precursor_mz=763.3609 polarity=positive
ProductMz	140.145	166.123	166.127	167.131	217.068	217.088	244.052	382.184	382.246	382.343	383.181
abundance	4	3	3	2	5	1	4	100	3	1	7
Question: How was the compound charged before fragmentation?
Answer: [2M+H]+
Question: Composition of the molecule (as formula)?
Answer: C18H22F3N5O
Question: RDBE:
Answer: 9
Question: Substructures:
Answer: urea; pyridine; pyrrolidine; trifluoromethyl
Question: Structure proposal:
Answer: O=C(NCc1nnc2ccc(C(F)(F)F)cn12)N1CCCC12CCCCC2
Question: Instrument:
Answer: Bruker timsTOF Pro 2
Question: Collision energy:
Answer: 40 eV
Question: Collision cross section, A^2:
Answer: 274.2
